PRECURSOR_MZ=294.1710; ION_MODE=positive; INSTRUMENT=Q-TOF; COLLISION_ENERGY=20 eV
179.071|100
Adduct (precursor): [M+H]+
What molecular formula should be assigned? C16H23NO4
Major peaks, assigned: 179.071 C10H11O3+
Sum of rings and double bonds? 6
What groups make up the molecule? alcohol; methoxy; secondary amine; benzene ring
SMILES: COc1cc(CNC2CCCCC2O)cc2c1OCCO2
